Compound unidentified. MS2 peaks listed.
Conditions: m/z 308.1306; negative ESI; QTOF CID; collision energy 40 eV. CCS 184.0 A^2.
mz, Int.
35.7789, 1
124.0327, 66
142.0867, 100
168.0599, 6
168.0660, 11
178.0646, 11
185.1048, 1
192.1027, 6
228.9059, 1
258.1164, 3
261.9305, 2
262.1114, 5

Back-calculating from [M-H]-, 308.1306 + 1.0073 yields a neutral mass of 309.1379 Da.
Only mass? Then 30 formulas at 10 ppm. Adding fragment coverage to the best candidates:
C16H20FNO4 +0.8 ppm, 98%
C9H20FN7O2S -1.4 ppm, 98%
C12H19N7OS +2.3 ppm, 98%
Equally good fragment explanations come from C16H20FNO4 and C12H19N7OS. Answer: C16H20FNO4, with +0.8 ppm error and RDBE 7.
So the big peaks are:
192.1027 C11H14NO2-, loss of C5H5FO2
168.0660 C8H10NO3-, loss of C8H9FO
168.0599 C9H9FO2-, loss of C7H10NO2
142.0867 C7H12NO2-, loss of C9H7FO2
124.0327 C7H5FO-, loss of C9H14NO3
ID: COc1ccc(CC(=O)NC2CCC(C(=O)O)CC2)cc1F  FORMULA: C16H20FNO4
